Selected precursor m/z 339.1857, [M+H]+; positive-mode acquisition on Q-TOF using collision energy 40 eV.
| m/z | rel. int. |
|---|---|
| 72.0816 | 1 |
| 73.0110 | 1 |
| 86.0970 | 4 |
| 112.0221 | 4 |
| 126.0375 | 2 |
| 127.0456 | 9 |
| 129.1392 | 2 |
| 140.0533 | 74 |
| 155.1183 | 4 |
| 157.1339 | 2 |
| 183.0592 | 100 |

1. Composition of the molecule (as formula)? C16H26N4O2S
2. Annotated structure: CCCN1CCCN(C(=O)NCC(C)c2ncc(C)s2)CC1=O
3. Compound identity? N-[2-(5-methyl-1,3-thiazol-2-yl)propyl]-3-oxo-4-propyl-1,4-diazepane-1-carboxamide
